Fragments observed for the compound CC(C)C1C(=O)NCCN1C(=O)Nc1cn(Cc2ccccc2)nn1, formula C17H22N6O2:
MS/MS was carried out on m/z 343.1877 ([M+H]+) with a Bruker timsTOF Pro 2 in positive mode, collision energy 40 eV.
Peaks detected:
>30%: 91.0548
5-30%: 72.0814; 98.0968; 115.1233; 141.1027
<5%: 130.0654; 201.0775; 244.1199
